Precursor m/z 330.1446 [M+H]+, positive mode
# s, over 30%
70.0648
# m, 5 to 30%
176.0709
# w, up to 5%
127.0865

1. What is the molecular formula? C17H19N3O4
2. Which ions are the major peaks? 176.0709 C10H10NO2+, 70.0648 C4H8N+
3. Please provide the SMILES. Cc1cc(=O)oc2cc(NC(=O)C3CCCN3C(=O)CN)ccc12
4. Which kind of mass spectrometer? Orbitrap ID-X
5. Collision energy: NCE 60
